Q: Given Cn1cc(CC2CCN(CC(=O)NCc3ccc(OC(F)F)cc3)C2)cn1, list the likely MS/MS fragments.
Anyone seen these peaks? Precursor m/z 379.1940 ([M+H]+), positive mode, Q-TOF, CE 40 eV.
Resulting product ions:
strong (>30%): 95.0611 135.0922 178.1343
medium (5-30%): 82.0659 107.0499 157.0465
weak (<5%): 94.0656 108.0815 133.0766 147.0924
